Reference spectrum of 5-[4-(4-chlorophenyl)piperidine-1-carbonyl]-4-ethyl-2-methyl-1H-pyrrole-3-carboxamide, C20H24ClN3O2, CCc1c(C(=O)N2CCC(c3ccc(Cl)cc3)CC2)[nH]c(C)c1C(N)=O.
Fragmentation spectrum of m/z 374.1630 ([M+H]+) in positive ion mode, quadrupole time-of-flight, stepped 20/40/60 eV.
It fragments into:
125.016 552 C7H6Cl+
129.070 242 C10H9+
144.094 235 C11H12+
162.055 473 C9H8NO2+
179.075 667
196.089 834 C11H15ClN+
222.068 417 C12H13ClNO+
374.164 999 C20H25ClN3O2+
